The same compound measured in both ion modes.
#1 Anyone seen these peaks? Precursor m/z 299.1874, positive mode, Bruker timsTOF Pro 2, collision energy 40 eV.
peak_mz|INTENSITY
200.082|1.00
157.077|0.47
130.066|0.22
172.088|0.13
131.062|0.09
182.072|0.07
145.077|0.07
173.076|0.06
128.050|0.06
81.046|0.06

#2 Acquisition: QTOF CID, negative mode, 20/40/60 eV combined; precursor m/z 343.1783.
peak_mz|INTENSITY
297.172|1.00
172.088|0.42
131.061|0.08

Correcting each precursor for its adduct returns 298.1801 from 299.1874 as [M+H]+, 298.1801 from 343.1783 as [M+HCOO]-.
Formula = C17H22N4O
Fragments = from the [M+H]+ precursor, 200.082 C11H10N3O+; 182.072 C11H8N3+; 172.088 C10H10N3+; 157.077 C10H9N2+; 145.077 C9H9N2+
Smiles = CCC1(NC(=O)Nc2cn(-c3ccccc3)nc2C)CCC1
Name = 3-(1-ethylcyclobutyl)-1-(3-methyl-1-phenyl-1H-pyrazol-4-yl)urea
